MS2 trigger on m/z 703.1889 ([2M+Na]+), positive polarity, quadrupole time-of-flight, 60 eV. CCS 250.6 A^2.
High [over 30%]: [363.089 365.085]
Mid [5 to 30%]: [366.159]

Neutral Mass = 340.0990
Formula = C16H18ClFN2O3
